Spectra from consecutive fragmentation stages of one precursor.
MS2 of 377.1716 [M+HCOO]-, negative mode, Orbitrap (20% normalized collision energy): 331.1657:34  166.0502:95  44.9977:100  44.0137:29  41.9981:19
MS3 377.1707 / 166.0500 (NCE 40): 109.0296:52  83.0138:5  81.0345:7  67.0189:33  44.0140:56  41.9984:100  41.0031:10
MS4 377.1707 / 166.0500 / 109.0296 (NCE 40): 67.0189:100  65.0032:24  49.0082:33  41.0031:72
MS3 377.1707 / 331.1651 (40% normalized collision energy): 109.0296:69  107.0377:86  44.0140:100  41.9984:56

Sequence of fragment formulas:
C19H25N2O6-, minus C11H17NO3 gives C8H8NO3-, minus C2H3NO gives C6H5O2-
C19H25N2O6-, minus CH2O2 gives C18H23N2O4-
{"formula": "C18H24N2O4", "smiles": "CCCCOc1ccc(NC(=O)NCCC(O)c2ccoc2)cc1"}
